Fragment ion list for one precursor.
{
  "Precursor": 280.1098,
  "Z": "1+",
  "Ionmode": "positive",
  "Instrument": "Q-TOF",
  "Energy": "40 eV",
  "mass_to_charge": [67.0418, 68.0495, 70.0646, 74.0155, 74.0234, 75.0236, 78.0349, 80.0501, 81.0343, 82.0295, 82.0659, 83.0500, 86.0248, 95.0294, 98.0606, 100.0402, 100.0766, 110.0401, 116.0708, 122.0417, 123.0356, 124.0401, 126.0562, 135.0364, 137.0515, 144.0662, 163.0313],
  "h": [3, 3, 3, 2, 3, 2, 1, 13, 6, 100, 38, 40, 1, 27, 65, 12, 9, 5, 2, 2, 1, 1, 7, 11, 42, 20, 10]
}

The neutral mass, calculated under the [M+H]+ assumption, is 280.1098 - 1.0073 = 279.1025 Da.
Taking C13H14FN3O3 from the 26 candidates at 10 ppm (+2.2 ppm error, RDBE 8).
Subformula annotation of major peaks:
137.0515 C7H6FN2+, loss of C6H9NO3
135.0364 C7H4FN2+, loss of C6H11NO3
100.0402 C4H6NO2+, loss of C9H9FN2O
98.0606 C5H8NO+, loss of C8H7FN2O2
95.0294 C6H4F+, loss of C7H11N3O3
83.0500 C5H7O+, loss of C8H8FN3O2
82.0659 C5H8N+, loss of C8H7FN2O3
Compound: (3R,5S)-1-[3-(4-fluorophenyl)-1,2,4-oxadiazol-5-yl]-5-(hydroxymethyl)pyrrolidin-3-ol. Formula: C13H14FN3O3. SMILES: OCC1CC(O)CN1c1nc(-c2ccc(F)cc2)no1.
